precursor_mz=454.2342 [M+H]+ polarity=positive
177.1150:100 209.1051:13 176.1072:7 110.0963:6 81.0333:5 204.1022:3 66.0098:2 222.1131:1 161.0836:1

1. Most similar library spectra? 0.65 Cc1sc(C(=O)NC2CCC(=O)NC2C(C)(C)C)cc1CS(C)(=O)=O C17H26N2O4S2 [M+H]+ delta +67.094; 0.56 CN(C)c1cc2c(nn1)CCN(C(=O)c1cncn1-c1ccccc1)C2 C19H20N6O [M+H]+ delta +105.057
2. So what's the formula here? C25H31N3O5
3. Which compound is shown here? Cenerimod
4. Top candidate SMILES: CCc1cc(-c2noc(-c3cc(OC)nc(C4CCCC4)c3)n2)cc(C)c1OCC(O)CO
5. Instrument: Orbitrap ID-X
6. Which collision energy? NCE 60
